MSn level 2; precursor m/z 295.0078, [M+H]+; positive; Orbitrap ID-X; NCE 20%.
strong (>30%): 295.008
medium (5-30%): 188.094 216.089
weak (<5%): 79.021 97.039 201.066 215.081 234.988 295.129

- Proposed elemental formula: C12H11BrN2O2
- What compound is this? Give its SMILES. Cc1cc(Oc2nccn(C)c2=O)ccc1Br
